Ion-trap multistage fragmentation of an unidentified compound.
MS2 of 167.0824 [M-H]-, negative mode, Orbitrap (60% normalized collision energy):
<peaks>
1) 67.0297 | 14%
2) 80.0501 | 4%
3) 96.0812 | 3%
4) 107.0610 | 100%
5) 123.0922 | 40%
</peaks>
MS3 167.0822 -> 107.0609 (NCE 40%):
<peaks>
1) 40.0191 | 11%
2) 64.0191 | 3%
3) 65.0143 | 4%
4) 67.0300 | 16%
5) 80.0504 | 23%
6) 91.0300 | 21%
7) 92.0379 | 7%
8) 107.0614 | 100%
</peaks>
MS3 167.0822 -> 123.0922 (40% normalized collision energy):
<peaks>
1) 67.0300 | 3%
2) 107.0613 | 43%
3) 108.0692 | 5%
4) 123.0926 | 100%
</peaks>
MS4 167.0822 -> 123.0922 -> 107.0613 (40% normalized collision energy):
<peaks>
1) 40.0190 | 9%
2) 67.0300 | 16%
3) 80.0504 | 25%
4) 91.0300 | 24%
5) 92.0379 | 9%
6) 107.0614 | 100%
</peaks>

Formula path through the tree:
C8H11N2O2- -(C2H4O2)-> C6H7N2-
C8H11N2O2- -(CO2)-> C7H11N2- -(CH4)-> C6H7N2-
1. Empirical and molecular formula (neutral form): C8H12N2O2
2. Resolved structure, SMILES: CC(C)(C)c1[nH]cnc1C(=O)O
